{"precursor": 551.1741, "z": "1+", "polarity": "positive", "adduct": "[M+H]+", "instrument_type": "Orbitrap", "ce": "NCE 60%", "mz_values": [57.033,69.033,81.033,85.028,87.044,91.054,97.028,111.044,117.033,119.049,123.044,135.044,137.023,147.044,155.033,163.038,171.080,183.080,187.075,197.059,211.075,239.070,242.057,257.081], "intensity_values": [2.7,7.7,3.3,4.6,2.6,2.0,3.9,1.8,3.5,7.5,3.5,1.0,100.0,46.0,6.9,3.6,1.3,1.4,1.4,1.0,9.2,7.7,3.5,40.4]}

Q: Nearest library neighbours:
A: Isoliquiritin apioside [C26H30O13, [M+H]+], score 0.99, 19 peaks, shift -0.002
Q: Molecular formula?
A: C26H30O13
Q: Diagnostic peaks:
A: 147.044 = coumaroyl acylium
Q: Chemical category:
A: Flavonoids
Q: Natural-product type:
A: Shikimates and Phenylpropanoids > Flavonoids
Q: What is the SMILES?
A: O=C(C=Cc1ccc(O)cc1)c1ccc(OC2OC(CO)C(O)C(O)C2OC2OCC(O)(CO)C2O)cc1O
Q: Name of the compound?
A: Licraside
Q: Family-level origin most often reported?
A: Fabaceae
